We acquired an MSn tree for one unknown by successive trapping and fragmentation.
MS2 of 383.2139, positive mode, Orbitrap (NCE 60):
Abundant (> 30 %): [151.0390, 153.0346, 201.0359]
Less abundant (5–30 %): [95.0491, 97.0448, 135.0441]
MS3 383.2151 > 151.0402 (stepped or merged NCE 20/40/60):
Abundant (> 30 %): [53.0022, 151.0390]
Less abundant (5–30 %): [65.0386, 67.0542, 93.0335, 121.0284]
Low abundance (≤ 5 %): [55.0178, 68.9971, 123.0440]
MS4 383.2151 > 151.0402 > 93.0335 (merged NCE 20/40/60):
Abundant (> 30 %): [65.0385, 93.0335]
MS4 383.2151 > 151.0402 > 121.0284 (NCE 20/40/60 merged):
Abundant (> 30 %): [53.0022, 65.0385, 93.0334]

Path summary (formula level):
C20H29F2N2O3+ -(C12H22F2N2)-> C8H7O3+ -(C2H2O2)-> C6H5O+
C20H29F2N2O3+ -(C12H22F2N2)-> C8H7O3+ -(CH2O)-> C7H5O2+
{"adduct": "[M+H]+", "formula": "C20H28F2N2O3", "smiles": "FC(F)Oc1cc2c(cc1CNC1CCC(N3CCCCC3)CC1)OCO2"}
